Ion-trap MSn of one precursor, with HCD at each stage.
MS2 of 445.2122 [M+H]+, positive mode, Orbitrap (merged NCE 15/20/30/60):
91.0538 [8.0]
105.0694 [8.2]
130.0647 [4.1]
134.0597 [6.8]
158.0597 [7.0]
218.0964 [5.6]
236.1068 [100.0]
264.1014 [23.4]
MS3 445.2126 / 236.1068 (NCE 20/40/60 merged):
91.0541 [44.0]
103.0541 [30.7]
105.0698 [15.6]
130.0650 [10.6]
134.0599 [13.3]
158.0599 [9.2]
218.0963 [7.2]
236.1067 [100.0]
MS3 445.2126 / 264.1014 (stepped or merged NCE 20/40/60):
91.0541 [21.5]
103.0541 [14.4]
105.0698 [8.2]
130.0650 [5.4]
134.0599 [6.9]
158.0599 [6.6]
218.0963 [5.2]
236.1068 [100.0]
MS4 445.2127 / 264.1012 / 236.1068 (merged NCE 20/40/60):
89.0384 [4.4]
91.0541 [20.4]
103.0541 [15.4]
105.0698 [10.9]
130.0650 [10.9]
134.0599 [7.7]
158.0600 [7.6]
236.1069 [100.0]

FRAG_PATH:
C27H29N2O4+, minus C11H15NO3 gives C16H14NO+
C27H29N2O4+, minus C10H15NO2 gives C17H14NO2+, minus CO gives C16H14NO+
Formula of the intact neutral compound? C27H28N2O4
What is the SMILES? C(c1ccccc1)C(C(=O)NCCc1ccc(OC)c(OC)c1)N1Cc2ccccc2C1=O
